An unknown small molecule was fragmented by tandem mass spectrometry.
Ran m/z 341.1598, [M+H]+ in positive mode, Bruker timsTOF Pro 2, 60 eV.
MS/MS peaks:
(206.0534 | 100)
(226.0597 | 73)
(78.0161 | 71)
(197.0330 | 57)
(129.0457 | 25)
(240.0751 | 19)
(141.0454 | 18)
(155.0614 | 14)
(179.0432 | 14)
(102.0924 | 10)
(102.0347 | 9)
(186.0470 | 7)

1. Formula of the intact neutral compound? C16H19F3N4O
2. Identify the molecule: 2-{4-[2-(trifluoromethyl)quinazolin-4-yl]-1,4-diazepan-1-yl}ethan-1-ol
3. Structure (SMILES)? OCCN1CCCN(c2nc(C(F)(F)F)nc3ccccc23)CC1
